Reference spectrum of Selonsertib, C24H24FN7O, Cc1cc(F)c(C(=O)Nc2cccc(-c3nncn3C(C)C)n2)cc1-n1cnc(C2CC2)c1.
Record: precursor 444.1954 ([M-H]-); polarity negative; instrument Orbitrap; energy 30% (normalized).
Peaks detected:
- 83.0613   7
- 195.0925   4
- 215.0984   100
- 228.0884   10
- 424.1873   9
- 444.1936   26
